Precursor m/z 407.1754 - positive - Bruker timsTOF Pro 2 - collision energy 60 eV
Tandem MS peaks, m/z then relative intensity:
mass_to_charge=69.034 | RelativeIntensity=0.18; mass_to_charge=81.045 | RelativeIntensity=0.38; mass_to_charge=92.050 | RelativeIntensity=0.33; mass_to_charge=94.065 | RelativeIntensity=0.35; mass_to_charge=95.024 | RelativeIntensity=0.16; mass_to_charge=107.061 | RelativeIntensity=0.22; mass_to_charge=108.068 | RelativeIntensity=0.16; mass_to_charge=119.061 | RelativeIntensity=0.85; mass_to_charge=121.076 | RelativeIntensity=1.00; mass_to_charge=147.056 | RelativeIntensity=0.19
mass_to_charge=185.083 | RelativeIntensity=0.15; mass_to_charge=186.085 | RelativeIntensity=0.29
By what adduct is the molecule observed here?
[M+H]+
Composition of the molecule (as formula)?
C19H26N4O4S
Candidate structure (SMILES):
CCS(=O)(=O)Nc1ccc(NC(=O)C2CCOC2c2ccnn2C(C)C)cc1
